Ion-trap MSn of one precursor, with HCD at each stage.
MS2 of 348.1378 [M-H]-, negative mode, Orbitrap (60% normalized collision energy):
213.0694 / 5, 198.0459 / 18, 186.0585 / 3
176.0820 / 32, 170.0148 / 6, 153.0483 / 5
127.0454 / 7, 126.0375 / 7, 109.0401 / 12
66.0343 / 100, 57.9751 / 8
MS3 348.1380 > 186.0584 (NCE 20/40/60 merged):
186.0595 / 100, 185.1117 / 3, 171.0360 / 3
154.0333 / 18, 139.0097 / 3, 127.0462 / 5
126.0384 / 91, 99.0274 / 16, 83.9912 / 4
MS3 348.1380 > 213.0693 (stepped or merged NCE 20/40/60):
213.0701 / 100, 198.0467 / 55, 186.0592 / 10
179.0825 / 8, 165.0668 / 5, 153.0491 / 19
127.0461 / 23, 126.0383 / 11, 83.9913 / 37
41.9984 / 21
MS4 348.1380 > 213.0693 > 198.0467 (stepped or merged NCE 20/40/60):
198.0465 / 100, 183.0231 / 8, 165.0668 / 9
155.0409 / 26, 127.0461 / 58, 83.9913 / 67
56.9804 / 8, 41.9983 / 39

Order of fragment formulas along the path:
C17H22N3O3S- -(C9H10N2O)-> C8H12NO2S-
C17H22N3O3S- -(C8H9NO)-> C9H13N2O2S- -(CH3)-> C8H10N2O2S-
{"formula": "C17H23N3O3S", "name": "methyl 5-isobutyl-2-{[4-(1H-pyrrol-1-yl)butanoyl]amino}-1,3-thiazole-4-carboxylate", "smiles": "COC(=O)c1nc(NC(=O)CCCn2cccc2)sc1CC(C)C"}
